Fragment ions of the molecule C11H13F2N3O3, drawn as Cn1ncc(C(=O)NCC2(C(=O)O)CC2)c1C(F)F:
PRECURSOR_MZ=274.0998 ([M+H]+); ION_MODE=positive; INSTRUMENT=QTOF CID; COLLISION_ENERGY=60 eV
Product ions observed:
high, over 30%	159.0370
mid, 5 to 30%	83.0298, 84.0251, 109.0402, 111.0361, 119.0245, 131.0420, 139.0308
low, up to 5%	77.0204, 82.0297, 98.0043, 112.0197
Collision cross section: 156.0
